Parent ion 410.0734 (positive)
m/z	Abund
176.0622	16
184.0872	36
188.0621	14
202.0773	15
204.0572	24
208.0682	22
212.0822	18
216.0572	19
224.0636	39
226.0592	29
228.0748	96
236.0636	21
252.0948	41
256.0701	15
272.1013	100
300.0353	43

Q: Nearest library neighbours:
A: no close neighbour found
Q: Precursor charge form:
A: [M+H]+
Q: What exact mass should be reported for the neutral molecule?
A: 409.0651
Q: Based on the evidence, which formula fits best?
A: C14H15F3N3O6P
Q: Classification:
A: Benzodiazines
Q: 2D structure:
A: c1(=O)c(=O)[nH]c2cc(C(F)(F)F)c(N3CCOCC3)cc2n1CP(=O)(O)O
Q: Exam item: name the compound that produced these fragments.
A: Fanapanel
Q: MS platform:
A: Orbitrap ID-X
Q: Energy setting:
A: NCE 60
